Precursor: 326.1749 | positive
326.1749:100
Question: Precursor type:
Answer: [M+H]+
Question: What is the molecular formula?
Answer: C20H23NO3
Question: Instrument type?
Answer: Orbitrap ID-X
Question: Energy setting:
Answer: NCE 20%
